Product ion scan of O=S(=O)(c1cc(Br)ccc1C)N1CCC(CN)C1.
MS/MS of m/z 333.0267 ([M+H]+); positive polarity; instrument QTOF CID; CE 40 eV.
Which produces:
m_z 168.965 | ab 100 | assignment C7H6Br+
m_z 232.927 | ab 13 | assignment C7H6BrO2S+
m_z 90.047 | ab 8 | assignment C7H6+
m_z 196.972 | ab 7
m_z 82.065 | ab 6 | assignment C5H8N+
m_z 261.954 | ab 4 | assignment C8H9BrNO2S+
m_z 83.074 | ab 3 | assignment C5H9N+
m_z 316.001 | ab 3 | assignment C12H15BrNO2S+
